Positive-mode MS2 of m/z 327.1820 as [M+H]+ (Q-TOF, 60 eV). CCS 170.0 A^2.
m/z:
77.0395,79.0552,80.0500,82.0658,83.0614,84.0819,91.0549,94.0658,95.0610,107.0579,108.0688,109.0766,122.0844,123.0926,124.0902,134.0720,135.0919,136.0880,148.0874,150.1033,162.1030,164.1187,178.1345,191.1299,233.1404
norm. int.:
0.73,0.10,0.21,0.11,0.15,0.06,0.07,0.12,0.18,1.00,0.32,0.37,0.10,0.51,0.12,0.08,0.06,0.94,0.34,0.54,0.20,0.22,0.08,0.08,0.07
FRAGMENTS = 150.1033 C8H12N3+; 148.0874 C8H10N3+; 136.0880 C7H10N3+; 109.0766 C6H9N2+; 77.0395 C6H5+
DIAGNOSTIC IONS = 77.0395 = phenyl
FORMULA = C18H22N4O2
SMILES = Cc1ncc(C)c(N2CCCN(C(=O)Oc3ccccc3)CC2)n1
